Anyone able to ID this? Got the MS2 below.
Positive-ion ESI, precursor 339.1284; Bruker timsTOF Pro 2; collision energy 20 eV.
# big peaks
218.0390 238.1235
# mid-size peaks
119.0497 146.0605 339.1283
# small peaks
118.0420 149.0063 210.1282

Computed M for [M+H]+: 339.1284 - 1.0073 = 338.1211
Of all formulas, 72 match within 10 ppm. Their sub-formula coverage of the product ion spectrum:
C13H13F3N8 -1.2 ppm, 100%
C18H18N4OS +2.9 ppm, 100%
C10H14N10O4 +3.5 ppm, 100%
C10H14F4N8O -4.6 ppm, 100%
C20H16F2N2O -5.8 ppm, 100%
The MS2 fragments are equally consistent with C18H18N4OS and with C13H13F3N8; C18H18N4OS is the formula (+2.9 ppm, RDBE 12).
Product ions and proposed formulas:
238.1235 C16H16NO+, loss of C2H3N3S
218.0390 C10H8N3OS+, loss of C8H11N
149.0063 C8H5OS+, loss of C10H14N4
146.0605 C9H8NO+, loss of C9H11N3S
119.0497 C8H7O+, loss of C10H12N4S
Substructure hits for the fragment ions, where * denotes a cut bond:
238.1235 *Cc1ccc(C(=O)Nc2cccc(CC)c2)cc1
218.0390 *C(=O)c1ccc(CSc2nnc[nH]2)cc1
149.0063 *SCc1ccc(C(*)=O)cc1
146.0605 *C(=O)Nc1cccc(CC)c1
Solution: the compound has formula C18H18N4OS and SMILES CCc1cccc(NC(=O)c2ccc(CSc3nnc[nH]3)cc2)c1.
